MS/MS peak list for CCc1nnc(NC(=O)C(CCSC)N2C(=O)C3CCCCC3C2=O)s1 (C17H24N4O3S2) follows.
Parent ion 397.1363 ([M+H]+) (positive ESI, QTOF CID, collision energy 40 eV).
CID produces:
82.030 0.034
130.044 0.122
142.044 0.021
156.023 0.032
164.108 0.052
192.103 1.000
194.118 0.024
240.107 0.044
293.107 0.048
349.134 0.141
